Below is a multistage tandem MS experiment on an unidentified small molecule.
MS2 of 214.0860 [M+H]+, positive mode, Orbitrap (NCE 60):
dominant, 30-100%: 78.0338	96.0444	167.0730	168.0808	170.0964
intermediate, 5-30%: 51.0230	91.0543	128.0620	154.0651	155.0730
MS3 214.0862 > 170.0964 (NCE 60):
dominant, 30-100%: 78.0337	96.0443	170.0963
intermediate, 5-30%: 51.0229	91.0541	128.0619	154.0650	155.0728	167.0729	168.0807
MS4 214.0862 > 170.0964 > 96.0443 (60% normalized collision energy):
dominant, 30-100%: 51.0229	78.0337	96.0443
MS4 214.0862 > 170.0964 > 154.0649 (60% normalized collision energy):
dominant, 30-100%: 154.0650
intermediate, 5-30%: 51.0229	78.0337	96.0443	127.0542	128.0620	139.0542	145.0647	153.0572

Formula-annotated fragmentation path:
C13H12NO2+ -(CO2)-> C12H12N+ -(CH4)-> C11H8N+
formula: C13H11NO2
smiles: O=C(O)c1cccc(-c2ccccn2)c1C
